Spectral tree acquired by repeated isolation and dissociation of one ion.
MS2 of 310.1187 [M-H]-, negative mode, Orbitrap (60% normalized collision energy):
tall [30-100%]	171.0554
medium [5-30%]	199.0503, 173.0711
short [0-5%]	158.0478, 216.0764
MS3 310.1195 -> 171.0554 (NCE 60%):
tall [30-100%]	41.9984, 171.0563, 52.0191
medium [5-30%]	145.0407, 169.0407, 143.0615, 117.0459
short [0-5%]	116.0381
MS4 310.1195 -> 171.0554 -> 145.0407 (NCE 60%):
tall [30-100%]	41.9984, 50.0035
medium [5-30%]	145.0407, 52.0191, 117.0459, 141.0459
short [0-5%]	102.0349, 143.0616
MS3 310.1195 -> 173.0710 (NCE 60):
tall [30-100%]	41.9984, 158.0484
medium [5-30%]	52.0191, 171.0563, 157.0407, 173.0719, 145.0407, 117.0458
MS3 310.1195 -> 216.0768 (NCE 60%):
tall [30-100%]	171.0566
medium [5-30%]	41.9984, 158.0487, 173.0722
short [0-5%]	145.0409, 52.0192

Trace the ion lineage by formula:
C17H16N3O3- -(C7H9NO2)-> C10H7N2O- -(C2H2)-> C8H5N2O-
C17H16N3O3- -(C7H7NO2)-> C10H9N2O-
C17H16N3O3- -(C6H6O)-> C11H10N3O2-
Q: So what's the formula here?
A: C17H17N3O3
Q: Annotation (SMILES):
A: O=C(CCc1nc(=O)c2ccccc2[nH]1)NCCc1ccco1
